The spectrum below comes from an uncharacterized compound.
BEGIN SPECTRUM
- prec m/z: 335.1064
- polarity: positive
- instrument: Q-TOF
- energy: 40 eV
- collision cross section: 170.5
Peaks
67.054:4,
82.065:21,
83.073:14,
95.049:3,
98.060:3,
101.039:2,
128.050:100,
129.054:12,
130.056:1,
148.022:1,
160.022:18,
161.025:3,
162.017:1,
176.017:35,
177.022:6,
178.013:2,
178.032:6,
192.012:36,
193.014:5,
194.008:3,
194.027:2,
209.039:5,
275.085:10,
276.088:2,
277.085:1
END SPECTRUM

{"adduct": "[M+H]+", "neutral_mass": "334.0987", "precursor_ion": "C16H19N2O4S+", "formula": "C16H18N2O4S", "groups": "ester, methoxy, sulfonamide, benzene ring, pyridine", "smiles": "O=C(OC)C1(NS(=O)(=O)c2cccc3cccnc23)CCCC1", "name": "methyl 1-(quinoline-8-sulfonamido)cyclopentane-1-carboxylate"}
